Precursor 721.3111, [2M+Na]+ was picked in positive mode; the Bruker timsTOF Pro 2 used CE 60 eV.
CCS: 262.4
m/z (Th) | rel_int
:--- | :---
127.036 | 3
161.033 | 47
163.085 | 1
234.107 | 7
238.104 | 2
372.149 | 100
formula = C18H21F2N3O2
smiles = Cc1cc(CNC(=O)N(Cc2cc(F)ccc2F)C2CCCC2)no1
